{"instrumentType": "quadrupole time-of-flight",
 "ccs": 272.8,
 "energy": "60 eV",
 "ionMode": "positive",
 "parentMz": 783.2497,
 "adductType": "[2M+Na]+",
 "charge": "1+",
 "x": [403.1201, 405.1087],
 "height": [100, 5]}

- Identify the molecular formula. C22H21ClN2O2
- Precursor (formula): C44H42Cl2N4NaO4+
